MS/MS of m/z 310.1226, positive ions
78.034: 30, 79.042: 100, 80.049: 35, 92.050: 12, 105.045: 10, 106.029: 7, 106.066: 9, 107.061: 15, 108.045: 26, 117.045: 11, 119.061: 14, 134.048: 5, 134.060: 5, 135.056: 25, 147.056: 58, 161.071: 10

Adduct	[M+H]+
Neutral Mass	309.1147
Candidate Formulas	C22H15NO (-0.1 ppm), C8H18F3N3O6 (+1.8 ppm), C14H19N3O3S (+2.0 ppm), C10H18F2N5O2P (-4.2 ppm); 38 CHNOPSFCl formulas within 10 ppm
Formula	C14H19N3O3S
Precursor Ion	C14H20N3O3S+
Name	N-cyclopentyl-1-(pyridine-3-carbonyl)azetidine-3-sulfonamide
Smiles	S(=O)(=O)(NC1CCCC1)C1CN(C(=O)c2cccnc2)C1
Instrument	Bruker timsTOF Pro 2
Collision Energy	60 eV
Ccs	179.0
